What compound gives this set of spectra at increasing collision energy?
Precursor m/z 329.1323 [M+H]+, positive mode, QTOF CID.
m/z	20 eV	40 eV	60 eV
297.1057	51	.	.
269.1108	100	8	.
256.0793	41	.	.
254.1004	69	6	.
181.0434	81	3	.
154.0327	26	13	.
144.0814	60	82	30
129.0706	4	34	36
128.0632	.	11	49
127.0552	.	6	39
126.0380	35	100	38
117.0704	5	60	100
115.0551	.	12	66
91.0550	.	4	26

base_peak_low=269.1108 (C16H17N2S+); base_peak_high=117.0704 (C9H9+)
Fragments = 297.1057 C17H17N2OS+; 269.1108 C16H17N2S+; 181.0434 C8H9N2OS+; 154.0327 C7H8NOS+; 144.0814 C10H10N+; 129.0706 C10H9+; 128.0632 C10H8+; 127.0552 C10H7+
Formula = C18H20N2O2S
Smiles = COC(C)c1nc(C)c(C(=O)NC2C3Cc4ccccc4C32)s1
Name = N-{1H,1aH,6H,6aH-cyclopropa[a]inden-1-yl}-2-(1-methoxyethyl)-4-methyl-1,3-thiazole-5-carboxamide
